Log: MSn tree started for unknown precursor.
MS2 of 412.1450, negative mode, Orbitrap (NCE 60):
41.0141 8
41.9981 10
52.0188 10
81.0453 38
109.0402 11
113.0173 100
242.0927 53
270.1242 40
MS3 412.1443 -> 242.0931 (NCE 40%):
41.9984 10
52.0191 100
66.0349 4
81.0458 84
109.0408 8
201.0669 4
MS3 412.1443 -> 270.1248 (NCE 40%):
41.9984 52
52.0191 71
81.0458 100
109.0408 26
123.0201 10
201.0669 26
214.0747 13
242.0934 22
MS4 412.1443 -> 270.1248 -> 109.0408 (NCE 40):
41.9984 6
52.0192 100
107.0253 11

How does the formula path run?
C20H22N5O3S- -(C7H10N2OS)-> C13H12N3O2-
C20H22N5O3S- -(C5H6N2OS)-> C15H16N3O2- -(C10H11NO)-> C5H5N2O-
Which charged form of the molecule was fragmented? [M-H]-
Write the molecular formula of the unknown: C20H23N5O3S
Translate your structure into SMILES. Cc1csc(NC(=O)CN2CCC3(CC2)NC(=O)N(Cc2ccccc2)C3=O)n1
